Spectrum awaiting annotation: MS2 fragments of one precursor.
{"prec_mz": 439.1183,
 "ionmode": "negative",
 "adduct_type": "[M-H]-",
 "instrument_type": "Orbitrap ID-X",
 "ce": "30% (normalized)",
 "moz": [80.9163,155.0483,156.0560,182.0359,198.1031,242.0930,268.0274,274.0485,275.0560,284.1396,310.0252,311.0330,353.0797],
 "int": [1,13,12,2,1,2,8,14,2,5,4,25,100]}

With [M-H]- as the ion type, we get M = 439.1183 + 1.0073 = 440.1256.
Formula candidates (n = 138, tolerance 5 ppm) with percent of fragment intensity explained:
C18H30FO5PS2 -0.1 ppm, 87%
C22H21ClN4O4 +1.0 ppm, 97%
C21H21N4O5P +1.4 ppm, 97%
Coverage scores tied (C22H21ClN4O4, C21H21N4O5P); formula set to C22H21ClN4O4 (+1.0 ppm, RDBE 14).
Subformula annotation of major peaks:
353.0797 C18H14ClN4O2-, loss of C4H6O2
311.0330 C15H8ClN4O2-, loss of C7H12O2
156.0560 C9H6N3-, loss of C13H14ClNO4
Fragment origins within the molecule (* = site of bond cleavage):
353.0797 *n1ccc2c(-c3noc(-c4cnc(OC(C)C)c(Cl)c4)n3)cccc21
311.0330 *Oc1ncc(-c2nc(-c3cccc4c3ccn4*)no2)cc1Cl
Identified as CC(C)Oc1ncc(-c2nc(-c3cccc4c3ccn4CCCC(=O)O)no2)cc1Cl (molecular formula C22H21ClN4O4).
